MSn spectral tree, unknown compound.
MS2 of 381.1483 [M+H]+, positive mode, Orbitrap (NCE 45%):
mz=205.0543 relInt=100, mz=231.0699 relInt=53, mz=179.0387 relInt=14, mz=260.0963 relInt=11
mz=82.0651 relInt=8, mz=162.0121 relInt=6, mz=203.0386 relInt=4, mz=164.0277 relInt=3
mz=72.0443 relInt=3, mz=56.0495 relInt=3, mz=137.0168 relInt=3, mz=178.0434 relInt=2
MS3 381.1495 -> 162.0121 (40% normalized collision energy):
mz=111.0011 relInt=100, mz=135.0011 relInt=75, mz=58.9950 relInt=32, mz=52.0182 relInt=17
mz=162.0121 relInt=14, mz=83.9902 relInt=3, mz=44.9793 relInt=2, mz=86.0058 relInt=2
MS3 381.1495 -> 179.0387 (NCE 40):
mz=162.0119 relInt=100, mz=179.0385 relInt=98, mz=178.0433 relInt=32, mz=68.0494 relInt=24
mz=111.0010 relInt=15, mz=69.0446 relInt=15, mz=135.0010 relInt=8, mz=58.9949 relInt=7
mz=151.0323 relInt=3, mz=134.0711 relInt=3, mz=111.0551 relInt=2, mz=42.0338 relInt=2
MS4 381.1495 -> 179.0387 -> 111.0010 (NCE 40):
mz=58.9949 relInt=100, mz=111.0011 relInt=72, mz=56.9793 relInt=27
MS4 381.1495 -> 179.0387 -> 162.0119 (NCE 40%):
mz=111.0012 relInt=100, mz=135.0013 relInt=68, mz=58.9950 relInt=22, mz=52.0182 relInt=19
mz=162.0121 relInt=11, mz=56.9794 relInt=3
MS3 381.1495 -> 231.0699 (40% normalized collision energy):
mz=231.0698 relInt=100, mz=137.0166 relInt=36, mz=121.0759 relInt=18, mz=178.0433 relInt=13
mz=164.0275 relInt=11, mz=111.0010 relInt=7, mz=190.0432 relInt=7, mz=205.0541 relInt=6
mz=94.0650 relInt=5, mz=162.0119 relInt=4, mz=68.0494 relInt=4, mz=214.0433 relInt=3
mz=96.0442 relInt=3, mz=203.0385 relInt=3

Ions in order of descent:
C19H21N6OS+ -(C12H17N3O)-> C7H4N3S+
C19H21N6OS+ -(C12H14N2O)-> C7H7N4S+ -(H3N)-> C7H4N3S+
C19H21N6OS+ -(C8H10N2O)-> C11H11N4S+
FORMULA: C19H20N6OS
SMILES: O=C(CN1CCN(c2ccnc(-c3nccs3)n2)CC1)Nc1ccccc1
